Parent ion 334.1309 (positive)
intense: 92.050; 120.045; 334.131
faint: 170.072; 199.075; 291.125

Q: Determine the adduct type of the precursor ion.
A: [M+H]+
Q: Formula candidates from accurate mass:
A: C8H22ClFN7O2P (-2.7 ppm), C18H15N5O2 (+3.1 ppm), C10H25ClN3O5P (+4.8 ppm); 56 CHNOPSFCl formulas within 10 ppm
Q: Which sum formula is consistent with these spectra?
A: C18H15N5O2
Q: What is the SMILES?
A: Cc1ccc(-c2nc(-c3cccc(-n4c(C)c[nH]c4=O)c3)no2)cn1
Q: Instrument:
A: Bruker timsTOF Pro 2
Q: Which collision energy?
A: 20/40/60 eV combined
Q: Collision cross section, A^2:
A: 187.3
